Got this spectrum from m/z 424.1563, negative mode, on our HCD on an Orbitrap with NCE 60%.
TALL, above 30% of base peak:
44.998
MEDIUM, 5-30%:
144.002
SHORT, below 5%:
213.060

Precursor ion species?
[M+HCOO]-
Predicted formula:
C18H23ClFN5O
Which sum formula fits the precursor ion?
C19H24ClFN5O3-
What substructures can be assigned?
aniline nitrogen, urea, benzene ring, piperazine, pyrazole, aryl fluoride, aryl chloride
SMILES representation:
CC(C)Cn1cc(NC(=O)N2CCN(c3ccc(F)cc3Cl)CC2)cn1
